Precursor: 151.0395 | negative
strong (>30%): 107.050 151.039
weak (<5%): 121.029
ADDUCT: [M-H]-
NEUTRAL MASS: 152.0473
FORMULA: C8H8O3
FRAGMENTS: 107.050 C7H7O-
CLASS: Benzenoids > Benzene and substituted derivatives
NP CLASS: Shikimates and Phenylpropanoids; Phenylpropanoids (C6-C3)
GROUPS: carboxylic acid; alcohol; benzene ring
SMILES: O=C(O)C(O)c1ccccc1
REPORTED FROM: Pisolithus tinctorius, Pisolithus arhizus, Prunus zippeliana, among others
INSTRUMENT: Orbitrap ID-X
COLLISION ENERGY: NCE 20
